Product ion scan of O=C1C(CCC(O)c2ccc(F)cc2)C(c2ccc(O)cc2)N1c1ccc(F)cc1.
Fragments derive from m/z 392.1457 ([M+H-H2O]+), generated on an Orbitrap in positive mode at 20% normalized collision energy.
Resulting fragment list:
INTENSE [over 30%]: 133.065 135.060. MODERATE [5 to 30%]: 147.044 161.059 201.071 392.145. FAINT [up to 5%]: 107.049 214.066 244.093 253.102 364.150.
